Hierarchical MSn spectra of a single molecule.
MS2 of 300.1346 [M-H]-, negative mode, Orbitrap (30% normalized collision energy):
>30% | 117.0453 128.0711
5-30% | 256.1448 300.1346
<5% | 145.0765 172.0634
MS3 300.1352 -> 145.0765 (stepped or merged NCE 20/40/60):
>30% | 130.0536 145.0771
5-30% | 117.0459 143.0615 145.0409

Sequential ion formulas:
C16H18N3O3- -(C7H9NO3)-> C9H9N2-
Q: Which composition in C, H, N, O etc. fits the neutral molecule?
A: C16H19N3O3
Q: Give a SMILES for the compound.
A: CC(C(=O)N1CCC(C(=O)O)CC1)n1cnc2ccccc21
